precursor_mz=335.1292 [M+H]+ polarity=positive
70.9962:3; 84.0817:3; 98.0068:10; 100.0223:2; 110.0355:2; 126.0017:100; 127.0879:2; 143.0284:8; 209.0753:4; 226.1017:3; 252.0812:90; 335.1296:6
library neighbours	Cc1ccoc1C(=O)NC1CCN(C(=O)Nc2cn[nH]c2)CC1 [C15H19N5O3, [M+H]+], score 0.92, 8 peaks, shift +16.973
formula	C14H18N6O2S
precursor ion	C14H19N6O2S+
fragments	252.0812 C11H14N3O2S+; 209.0753 C10H13N2OS+; 143.0284 C5H7N2OS+; 126.0017 C5H4NOS+; 98.0068 C4H4NS+
groups	amide; urea; piperidine; pyrazole; thiazole
smiles	Cc1ncsc1C(=O)NC1CCN(C(=O)Nc2cn[nH]c2)CC1
instrument	Bruker timsTOF Pro 2
collision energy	stepped 20/40/60 eV
ccs	171.1
